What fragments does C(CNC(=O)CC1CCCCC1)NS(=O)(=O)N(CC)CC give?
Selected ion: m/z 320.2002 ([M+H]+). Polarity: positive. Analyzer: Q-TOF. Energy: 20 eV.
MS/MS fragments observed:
74.096 69
97.101 25
125.096 43
167.155 68
168.139 38
196.112 100
247.111 41
320.200 41
CCS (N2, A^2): 174.4
